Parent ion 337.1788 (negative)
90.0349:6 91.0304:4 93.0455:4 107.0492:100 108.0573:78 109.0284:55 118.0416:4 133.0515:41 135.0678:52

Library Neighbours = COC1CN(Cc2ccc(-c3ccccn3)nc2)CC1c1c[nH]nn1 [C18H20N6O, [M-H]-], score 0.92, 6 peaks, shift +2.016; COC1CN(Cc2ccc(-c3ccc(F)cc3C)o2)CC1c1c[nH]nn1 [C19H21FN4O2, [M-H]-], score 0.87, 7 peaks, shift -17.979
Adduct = [M-H]-
Candidate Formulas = C18H22N6O (+1.7 ppm), C17H35ClS2 (-2.3 ppm), C16H27N4O2P (-3.2 ppm), C17H32ClFOS (+4.2 ppm); 36 CHNOPSFCl formulas within 10 ppm
Formula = C18H22N6O
Precursor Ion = C18H21N6O-
Fragments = 135.0678 C6H7N4-; 133.0515 C6H5N4-; 118.0416 C6H4N3-; 108.0573 C5H6N3-; 93.0455 C5H5N2-; 91.0304 C5H3N2-
Rdbe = 11
Groups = methoxy, tertiary amine, benzene ring, pyrrolidine, pyrazole
Smiles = COC1CN(Cc2cn(C)nc2-c2ccccc2)CC1c1c[nH]nn1
Instrument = Bruker timsTOF Pro 2
Collision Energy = 60 eV
Ccs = 185.4
